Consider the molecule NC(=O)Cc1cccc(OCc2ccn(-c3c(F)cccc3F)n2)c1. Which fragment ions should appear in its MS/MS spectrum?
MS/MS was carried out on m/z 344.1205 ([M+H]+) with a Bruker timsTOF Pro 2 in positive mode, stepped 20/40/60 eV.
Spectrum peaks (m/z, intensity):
strong (>30%): 193.0581
medium (5-30%): 140.0314 153.0393 166.0470 299.0999 327.0947
weak (<5%): 91.0548 120.0251 148.0317 164.0337 173.0517
Collision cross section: 170.6
